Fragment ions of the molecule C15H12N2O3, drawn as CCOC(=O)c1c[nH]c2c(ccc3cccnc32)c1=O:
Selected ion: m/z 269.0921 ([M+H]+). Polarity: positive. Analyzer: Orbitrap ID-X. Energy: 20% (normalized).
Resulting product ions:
223.051 100 C13H7N2O2+
241.061 47 C13H9N2O3+
269.093 18 C15H13N2O3+
